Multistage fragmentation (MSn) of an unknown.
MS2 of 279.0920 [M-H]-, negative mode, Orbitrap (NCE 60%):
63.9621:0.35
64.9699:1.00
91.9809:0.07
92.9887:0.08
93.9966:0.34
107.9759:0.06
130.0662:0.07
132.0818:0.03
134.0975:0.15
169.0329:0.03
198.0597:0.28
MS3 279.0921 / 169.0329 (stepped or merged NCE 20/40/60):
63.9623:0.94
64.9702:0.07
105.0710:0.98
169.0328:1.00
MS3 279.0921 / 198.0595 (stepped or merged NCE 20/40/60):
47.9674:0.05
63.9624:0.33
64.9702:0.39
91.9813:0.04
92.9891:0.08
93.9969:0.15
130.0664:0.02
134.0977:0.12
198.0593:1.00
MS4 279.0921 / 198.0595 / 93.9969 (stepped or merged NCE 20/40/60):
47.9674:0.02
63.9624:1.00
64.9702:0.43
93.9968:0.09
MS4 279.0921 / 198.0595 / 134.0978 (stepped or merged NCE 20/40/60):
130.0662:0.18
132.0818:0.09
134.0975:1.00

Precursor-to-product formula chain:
C12H15N4O2S-, minus C4H6N4 gives C8H9O2S-
C12H15N4O2S-, minus C3H3N3 gives C9H12NO2S-, minus C8H8 gives CH4NO2S-
Provide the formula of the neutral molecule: C12H16N4O2S. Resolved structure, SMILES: Cc1ccc(S(=O)(=O)N(C)Cc2ncn[nH]2)c(C)c1.
